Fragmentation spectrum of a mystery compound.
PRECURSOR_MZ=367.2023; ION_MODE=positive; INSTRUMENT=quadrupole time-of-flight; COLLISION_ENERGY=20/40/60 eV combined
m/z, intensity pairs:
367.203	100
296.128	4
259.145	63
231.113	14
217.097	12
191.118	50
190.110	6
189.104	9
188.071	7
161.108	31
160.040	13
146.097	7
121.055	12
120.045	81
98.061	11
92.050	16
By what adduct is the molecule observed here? [M+H]+
Proposed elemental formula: C22H26N2O3
Top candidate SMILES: Cc1ccc(OCCCC(=O)Nc2ccc(C(=O)N3CCCC3)cc2)cc1
